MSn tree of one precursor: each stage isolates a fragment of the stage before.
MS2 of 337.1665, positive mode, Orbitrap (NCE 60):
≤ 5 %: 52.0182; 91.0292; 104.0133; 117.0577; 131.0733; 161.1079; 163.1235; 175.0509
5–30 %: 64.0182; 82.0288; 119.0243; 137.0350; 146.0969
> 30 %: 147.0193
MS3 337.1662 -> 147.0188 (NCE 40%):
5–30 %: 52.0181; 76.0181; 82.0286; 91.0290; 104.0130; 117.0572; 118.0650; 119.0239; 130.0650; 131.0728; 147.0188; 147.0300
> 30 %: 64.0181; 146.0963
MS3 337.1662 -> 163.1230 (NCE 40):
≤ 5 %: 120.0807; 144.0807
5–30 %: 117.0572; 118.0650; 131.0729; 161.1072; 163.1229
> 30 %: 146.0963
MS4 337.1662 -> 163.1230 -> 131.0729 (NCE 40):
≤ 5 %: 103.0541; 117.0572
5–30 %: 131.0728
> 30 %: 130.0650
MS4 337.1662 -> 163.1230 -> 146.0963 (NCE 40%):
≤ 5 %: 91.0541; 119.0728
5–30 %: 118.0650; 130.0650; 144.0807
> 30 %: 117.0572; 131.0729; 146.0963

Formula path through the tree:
C19H21N4O2+ -(C12H18N2)-> C7H3N2O2+
C19H21N4O2+ -(C9H6N2O2)-> C10H15N2+ -(CH6N)-> C9H9N+
C19H21N4O2+ -(C9H6N2O2)-> C10H15N2+ -(H3N)-> C10H12N+
{"adduct": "[M+H]+", "formula": "C19H20N4O2", "smiles": "c1ccnc(C2CCN(C(=O)c3cnc4onc(CC)c4c3)CC2)c1"}
